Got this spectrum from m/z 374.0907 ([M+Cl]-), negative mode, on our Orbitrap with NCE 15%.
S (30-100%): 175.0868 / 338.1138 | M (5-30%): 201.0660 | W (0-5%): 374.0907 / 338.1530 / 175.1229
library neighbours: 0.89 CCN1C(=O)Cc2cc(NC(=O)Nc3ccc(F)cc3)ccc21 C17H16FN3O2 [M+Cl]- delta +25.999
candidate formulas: C16H19F2N3OS (-1.2 ppm), C18H17N3O4 (-1.8 ppm), C11H22F4NO4P (-2.8 ppm), C11H17N9O2S (-3.8 ppm), C12H22ClN3O6 (+4.7 ppm); 31 CHNOPSFCl formulas within 5 ppm
formula: C18H17N3O4
smiles: CNC(=O)C1Cc2ccccc2N1C(=O)Nc1ccc2c(c1)OCO2
